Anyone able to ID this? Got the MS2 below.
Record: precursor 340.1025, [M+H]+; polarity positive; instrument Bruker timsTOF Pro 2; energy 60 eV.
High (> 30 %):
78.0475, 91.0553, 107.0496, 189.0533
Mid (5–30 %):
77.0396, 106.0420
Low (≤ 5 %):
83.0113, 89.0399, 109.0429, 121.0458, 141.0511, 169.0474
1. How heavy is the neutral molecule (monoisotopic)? 339.0943
2. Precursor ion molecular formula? C14H13F3N5O2+
3. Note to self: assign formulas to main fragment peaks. 189.0533 C9H8F3O+; 107.0496 C7H7O+; 83.0113 C2H2F3+
4. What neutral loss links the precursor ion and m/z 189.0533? C5H5N5O
5. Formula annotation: C14H12F3N5O2
6. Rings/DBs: 10
7. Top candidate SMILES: Cn1ncc2c(=O)n(Cc3cccc(OCC(F)(F)F)c3)nnc21
